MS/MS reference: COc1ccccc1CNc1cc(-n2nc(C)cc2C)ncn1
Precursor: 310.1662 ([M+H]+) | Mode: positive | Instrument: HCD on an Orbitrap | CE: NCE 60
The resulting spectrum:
BEGIN PEAKS
65.038 (36)
91.054 (1000)
93.070 (201)
107.049 (37)
109.065 (242)
119.060 (135)
121.065 (350)
202.109 (36)
END PEAKS
